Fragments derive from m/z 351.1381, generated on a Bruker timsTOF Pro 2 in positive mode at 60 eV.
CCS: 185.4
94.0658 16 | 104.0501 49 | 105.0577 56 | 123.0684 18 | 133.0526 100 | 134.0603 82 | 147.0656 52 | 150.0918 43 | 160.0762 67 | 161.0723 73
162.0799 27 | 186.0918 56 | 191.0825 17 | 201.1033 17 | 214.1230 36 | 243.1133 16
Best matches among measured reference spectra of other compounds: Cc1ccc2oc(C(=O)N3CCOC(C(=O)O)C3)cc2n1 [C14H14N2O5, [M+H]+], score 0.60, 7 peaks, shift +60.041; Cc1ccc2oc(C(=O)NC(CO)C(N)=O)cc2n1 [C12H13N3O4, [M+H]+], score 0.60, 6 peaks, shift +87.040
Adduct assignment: [M+H]+
Candidate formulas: C17H22N2O4S (+2.3 ppm), C11H24F2N2O6S (-4.3 ppm), C12H23ClN6O2S (+4.7 ppm), C18H23FN2S2 (+6.2 ppm); 82 CHNOPSFCl formulas within 10 ppm
MolecularFormula: C17H22N2O4S
What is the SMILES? C1CCCC(N(C)C(=O)c2cc3nc(C)ccc3o2)C1S(C)(=O)=O
